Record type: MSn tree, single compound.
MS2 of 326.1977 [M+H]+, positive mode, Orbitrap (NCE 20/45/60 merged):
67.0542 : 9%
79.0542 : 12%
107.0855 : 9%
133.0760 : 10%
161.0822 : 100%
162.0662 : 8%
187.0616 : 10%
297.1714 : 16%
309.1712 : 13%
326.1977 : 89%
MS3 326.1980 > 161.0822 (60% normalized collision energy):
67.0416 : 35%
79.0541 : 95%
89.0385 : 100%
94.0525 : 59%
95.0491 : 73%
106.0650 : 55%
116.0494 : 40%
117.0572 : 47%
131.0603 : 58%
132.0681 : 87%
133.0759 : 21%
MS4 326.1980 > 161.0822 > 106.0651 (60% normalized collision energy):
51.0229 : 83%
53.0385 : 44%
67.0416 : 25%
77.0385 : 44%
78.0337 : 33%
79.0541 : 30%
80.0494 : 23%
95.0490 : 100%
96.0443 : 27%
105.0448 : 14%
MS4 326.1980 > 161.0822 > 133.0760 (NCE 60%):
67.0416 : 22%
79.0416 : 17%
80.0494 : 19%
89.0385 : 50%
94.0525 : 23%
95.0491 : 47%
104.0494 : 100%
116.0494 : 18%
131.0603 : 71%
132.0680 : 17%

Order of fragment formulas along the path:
C18H24N5O+ -(C10H15NO)-> C8H9N4+ -(CHN3)-> C7H8N+
C18H24N5O+ -(C10H15NO)-> C8H9N4+ -(N2)-> C8H9N2+
FORMULA: C18H23N5O
SMILES: O=C(CC1CNC2CCCCC12)Nc1cncc(-c2ccn[nH]2)c1
